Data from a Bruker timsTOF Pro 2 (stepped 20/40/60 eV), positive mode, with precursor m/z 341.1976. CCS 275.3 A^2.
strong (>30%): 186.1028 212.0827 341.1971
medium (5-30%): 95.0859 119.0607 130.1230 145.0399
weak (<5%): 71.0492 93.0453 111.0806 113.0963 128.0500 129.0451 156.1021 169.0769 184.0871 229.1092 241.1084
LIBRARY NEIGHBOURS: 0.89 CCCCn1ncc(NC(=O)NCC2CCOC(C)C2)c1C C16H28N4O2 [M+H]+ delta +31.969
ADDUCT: [M+H]+
NEUTRAL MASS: 340.1899
CANDIDATE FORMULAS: C11H26ClFN8O (+0.3 ppm), C16H33FO2S2 (-0.8 ppm), C19H24N4O2 (+1.2 ppm), C14H22F2N8 (-9.5 ppm); 38 CHNOPSFCl formulas within 10 ppm
FORMULA: C19H24N4O2
FRAGMENTS: 212.0827 C12H10N3O+; 186.1028 C11H12N3+; 130.1230 C7H16NO+
SMILES: Cc1ccnc(-c2ccc(NC(=O)NCCC3CCCCO3)cc2)n1
